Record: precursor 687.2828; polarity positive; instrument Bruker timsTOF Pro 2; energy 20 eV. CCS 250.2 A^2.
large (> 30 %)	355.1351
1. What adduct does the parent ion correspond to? [2M+Na]+
2. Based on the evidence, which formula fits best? C14H19F3N4O2
